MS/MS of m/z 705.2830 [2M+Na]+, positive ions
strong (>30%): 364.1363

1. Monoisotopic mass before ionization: 341.1463
2. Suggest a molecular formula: C15H18F3N5O
3. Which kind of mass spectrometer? Bruker timsTOF Pro 2
4. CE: 20 eV
5. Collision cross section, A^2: 251.9
